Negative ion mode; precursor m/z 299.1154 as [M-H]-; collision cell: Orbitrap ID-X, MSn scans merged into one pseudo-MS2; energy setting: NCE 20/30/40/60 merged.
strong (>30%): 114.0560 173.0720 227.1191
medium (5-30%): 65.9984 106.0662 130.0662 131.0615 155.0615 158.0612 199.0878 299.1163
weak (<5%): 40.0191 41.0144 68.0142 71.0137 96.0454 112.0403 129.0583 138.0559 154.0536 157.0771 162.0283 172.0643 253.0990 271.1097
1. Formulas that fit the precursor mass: C12H25FO3S2 (-0.8 ppm), C15H16N4O3 (+1.5 ppm), C15H24O2S2 (+3.0 ppm), C14H21ClN2O3 (-4.6 ppm); 18 CHNOPSFCl formulas within 5 ppm
2. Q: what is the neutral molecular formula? C15H16N4O3
3. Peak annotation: 114.0560 C5H8NO2-; 65.9984 C3NO-; 40.0191 C2H2N-
4. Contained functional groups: carboxylic acid; amide; benzene ring; pyrrolidine
5. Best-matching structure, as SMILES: Cc1cccc(-n2cc(C(=O)N3CCC(C(=O)O)C3)nn2)c1
